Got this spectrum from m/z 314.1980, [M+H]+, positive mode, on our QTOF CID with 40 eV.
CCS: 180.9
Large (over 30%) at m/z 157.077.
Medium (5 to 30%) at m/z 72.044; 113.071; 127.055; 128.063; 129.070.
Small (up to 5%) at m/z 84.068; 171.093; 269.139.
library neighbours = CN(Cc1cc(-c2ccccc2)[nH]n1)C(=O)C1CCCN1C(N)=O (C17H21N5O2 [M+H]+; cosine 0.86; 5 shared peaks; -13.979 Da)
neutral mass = 313.1903
candidate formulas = C17H23N5O (+1.5 ppm), C13H28FNO6 (+2.1 ppm), C14H24FN5O2 (-2.2 ppm), C9H27N7O3S (+3.6 ppm), C10H28N5O4P (+9.0 ppm); 17 CHNOPSFCl formulas within 10 ppm
formula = C17H23N5O
groups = tertiary amine; urea; benzene ring; piperazine; pyrazole
smiles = C(c1cc(-c2ccccc2)[nH]n1)N1CCN(C(=O)N(C)C)CC1
name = N,N-dimethyl-4-[(5-phenyl-1H-pyrazol-3-yl)methyl]piperazine-1-carboxamide
